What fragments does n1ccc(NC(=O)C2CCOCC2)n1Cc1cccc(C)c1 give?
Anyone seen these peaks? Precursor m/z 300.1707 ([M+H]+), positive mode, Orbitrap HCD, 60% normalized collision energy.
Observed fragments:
strong (>30%): 105.069 [C8H9+]
medium (5-30%): 79.054 [C6H7+] 103.054 [C8H7+]
weak (<5%): 95.049 [C6H7O+] 96.055 [C4H6N3+]
